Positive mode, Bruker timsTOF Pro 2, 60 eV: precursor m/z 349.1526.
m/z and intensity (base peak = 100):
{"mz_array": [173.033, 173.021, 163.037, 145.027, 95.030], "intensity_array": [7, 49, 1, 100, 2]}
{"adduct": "[M+H]+", "formula": "C19H19F3N2O", "smiles": "O=C(c1ccc(C(F)(F)F)cc1)N1CCCC(Nc2ccccc2)C1", "name": "N-phenyl-1-[4-(trifluoromethyl)benzoyl]piperidin-3-amine"}
